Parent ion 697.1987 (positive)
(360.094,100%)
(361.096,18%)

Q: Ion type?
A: [2M+Na]+
Q: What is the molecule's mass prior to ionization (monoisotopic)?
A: 337.1038
Q: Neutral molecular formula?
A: C16H14F3N3O2
Q: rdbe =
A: 10
Q: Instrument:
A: Bruker timsTOF Pro 2
Q: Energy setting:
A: 20 eV
Q: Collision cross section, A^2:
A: 257.6
